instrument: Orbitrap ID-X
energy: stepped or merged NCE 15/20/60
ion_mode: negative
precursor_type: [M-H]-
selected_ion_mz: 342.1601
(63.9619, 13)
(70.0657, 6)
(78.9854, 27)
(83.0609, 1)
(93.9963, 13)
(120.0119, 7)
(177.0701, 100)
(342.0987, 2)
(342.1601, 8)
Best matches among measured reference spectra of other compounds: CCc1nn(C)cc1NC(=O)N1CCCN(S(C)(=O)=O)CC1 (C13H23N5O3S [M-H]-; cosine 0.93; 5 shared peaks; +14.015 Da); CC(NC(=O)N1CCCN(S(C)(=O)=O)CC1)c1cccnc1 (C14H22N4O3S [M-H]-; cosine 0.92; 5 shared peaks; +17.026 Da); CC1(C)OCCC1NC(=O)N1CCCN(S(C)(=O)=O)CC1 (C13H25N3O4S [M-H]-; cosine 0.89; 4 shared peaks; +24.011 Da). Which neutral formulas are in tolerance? C12H27F2N5S2 (-0.6 ppm), C14H25N5O3S (-1.3 ppm), C11H23F2N5O5 (+1.9 ppm), C15H26N3O4P (+3.7 ppm); 20 CHNOPSFCl formulas within 5 ppm. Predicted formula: C14H25N5O3S. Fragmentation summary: 177.0701 C6H13N2O2S-; 120.0119 C3H6NO2S-; 93.9963 CH4NO2S-; 78.9854 CH3O2S-; 63.9619 O2S-. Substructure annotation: sulfonamide; urea; pyrazole. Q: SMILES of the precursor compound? O=C(Nc1c(C)nn(CC)c1C)N1CCCN(S(C)(=O)=O)CC1.
